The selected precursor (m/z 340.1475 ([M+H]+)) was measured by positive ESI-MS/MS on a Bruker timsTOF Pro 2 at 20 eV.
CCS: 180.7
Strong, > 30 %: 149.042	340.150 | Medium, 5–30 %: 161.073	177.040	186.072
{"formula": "C19H21N3OS", "smiles": "O=C(C1CCSc2ccccc21)N1CCC(c2ccncn2)CC1"}
